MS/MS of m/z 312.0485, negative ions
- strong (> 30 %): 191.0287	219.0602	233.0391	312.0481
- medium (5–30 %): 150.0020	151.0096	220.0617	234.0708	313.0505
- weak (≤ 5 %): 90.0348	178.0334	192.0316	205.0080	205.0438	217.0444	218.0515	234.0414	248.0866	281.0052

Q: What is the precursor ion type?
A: [M-H]-
Q: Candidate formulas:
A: C12H15N3O3S2 (+0.9 ppm), C14H14Cl2FN3 (+2.9 ppm), C9H13F2N3O5S (+4.4 ppm), C10H12N5O5P (-5.8 ppm), C12H9F6NO2 (+6.5 ppm); 65 CHNOPSFCl formulas within 10 ppm
Q: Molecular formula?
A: C12H15N3O3S2
Q: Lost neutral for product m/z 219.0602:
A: CH3NO2S
Q: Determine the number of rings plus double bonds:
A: 7
Q: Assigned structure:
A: CNS(=O)(=O)Cc1nc2sc3c(c2c(=O)[nH]1)CCCC3
Q: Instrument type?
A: Bruker timsTOF Pro 2
Q: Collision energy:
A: 20/40/60 eV combined
Q: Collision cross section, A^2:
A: 170.0
